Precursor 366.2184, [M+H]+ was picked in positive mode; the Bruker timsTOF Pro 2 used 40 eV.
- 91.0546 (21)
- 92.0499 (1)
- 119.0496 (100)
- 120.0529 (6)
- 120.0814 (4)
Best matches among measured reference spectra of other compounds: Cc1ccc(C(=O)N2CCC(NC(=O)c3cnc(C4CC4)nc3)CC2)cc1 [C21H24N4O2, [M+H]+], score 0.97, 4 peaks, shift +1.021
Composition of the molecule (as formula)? C22H27N3O2
Annotated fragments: 120.0814 C8H10N+; 119.0496 C8H7O+; 91.0546 C7H7+
Structure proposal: Cc1ccc(C(=O)N2CCC(NC(=O)C(C)(C)c3cccnc3)CC2)cc1
